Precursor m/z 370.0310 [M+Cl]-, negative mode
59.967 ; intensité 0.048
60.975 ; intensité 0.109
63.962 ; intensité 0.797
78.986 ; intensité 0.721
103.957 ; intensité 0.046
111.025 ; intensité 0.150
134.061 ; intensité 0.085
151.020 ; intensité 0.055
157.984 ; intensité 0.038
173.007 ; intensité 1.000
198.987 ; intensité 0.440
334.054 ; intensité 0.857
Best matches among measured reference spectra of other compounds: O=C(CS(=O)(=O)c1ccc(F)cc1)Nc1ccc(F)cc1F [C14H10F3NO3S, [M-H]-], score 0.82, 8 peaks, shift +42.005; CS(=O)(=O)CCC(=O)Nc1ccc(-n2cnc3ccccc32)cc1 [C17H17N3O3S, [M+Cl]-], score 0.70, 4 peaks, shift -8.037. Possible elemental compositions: C12H13N7OS2 (-2.1 ppm), C13H14N5O2PS (+3.0 ppm), C16H14FNO4S (-3.5 ppm), C9H19FNO7PS (+3.6 ppm), C14H13F4NO2S (+3.8 ppm); 44 CHNOPSFCl formulas within 5 ppm. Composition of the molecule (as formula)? C16H14FNO4S. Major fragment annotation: 334.054 C16H13FNO4S-, 198.987 C8H4FO3S-, 173.007 C7H6FO2S-, 134.061 C8H8NO-, 78.986 CH3O2S-, 63.962 O2S-, 60.975 CHOS-, 59.967 COS-. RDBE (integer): 10. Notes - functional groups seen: amide, sulfone, ketone, benzene ring, aryl fluoride. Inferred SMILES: CC(=O)c1cccc(NC(=O)CS(=O)(=O)c2ccc(F)cc2)c1. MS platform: Orbitrap ID-X, MSn scans merged into one pseudo-MS2. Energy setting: NCE 15/20/40/60 merged.
